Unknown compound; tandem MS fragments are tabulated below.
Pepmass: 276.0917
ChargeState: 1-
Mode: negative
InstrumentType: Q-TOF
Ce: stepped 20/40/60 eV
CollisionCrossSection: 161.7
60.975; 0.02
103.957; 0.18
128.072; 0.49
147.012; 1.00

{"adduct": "[M-H]-", "formula": "C11H19NO5S", "smiles": "O=C(CS(=O)(=O)C(C)C)N1CCCC1(C)C(=O)O"}
